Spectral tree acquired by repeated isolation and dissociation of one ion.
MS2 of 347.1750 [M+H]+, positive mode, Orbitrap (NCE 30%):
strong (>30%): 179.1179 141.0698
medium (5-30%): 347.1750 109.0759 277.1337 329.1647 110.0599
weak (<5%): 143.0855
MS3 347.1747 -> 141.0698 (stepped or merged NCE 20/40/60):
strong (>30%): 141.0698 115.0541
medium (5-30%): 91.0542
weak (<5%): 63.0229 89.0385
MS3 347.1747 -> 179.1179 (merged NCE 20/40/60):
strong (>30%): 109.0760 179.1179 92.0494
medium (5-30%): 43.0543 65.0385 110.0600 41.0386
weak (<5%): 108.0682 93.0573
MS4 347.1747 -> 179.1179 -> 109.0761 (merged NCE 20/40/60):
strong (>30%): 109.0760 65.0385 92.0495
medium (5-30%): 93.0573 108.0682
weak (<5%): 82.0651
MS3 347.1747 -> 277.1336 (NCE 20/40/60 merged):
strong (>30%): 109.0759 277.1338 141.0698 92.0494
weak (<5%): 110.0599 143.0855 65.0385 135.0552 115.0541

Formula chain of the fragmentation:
C22H23N2O2+ -(C11H14N2O2)-> C11H9+
C22H23N2O2+ -(C12H8O)-> C10H15N2O+ -(C4H6O)-> C6H9N2+
C22H23N2O2+ -(C4H6O)-> C18H17N2O+
{"formula": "C22H22N2O2", "smiles": "CC(C)C(=O)Nc1cccc(NC(=O)Cc2cccc3ccccc23)c1", "name": "2-methyl-N-{3-[(1-naphthylacetyl)amino]phenyl}propanamide"}
